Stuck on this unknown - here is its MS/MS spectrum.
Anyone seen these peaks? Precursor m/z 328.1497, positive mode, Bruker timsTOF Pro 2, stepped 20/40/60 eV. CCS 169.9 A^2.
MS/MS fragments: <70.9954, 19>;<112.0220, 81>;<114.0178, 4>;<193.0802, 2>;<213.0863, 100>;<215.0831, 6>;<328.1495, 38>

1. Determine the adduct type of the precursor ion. [M+H]+
2. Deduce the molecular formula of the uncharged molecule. C15H22FN3O2S
3. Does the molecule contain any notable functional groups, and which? lactone; tertiary amine; pyrrolidine; thiazole
4. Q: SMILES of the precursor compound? Cc1nc(CN2CC(F)CC2CN(C)C2CCOC2=O)cs1
5. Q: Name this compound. 3-({[(2S,4S)-4-fluoro-1-[(2-methyl-1,3-thiazol-4-yl)methyl]pyrrolidin-2-yl]methyl}(methyl)amino)oxolan-2-one
